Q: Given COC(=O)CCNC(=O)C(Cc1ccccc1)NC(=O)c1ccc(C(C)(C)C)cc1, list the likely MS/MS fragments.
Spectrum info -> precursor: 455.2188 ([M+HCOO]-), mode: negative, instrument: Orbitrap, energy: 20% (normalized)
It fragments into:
44.998 95 (CHO2-); 146.060 56; 176.107 58; 323.175 1000; 409.211 118
